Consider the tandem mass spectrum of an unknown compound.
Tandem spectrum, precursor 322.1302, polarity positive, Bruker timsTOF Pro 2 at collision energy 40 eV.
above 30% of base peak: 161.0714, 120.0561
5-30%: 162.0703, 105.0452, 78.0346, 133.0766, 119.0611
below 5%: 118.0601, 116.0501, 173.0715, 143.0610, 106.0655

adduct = [M+H]+
formula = C17H15N5O2
smiles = Cc1[nH]c(=O)c(C#N)c(C)c1CCc1nc(-c2ccccn2)no1
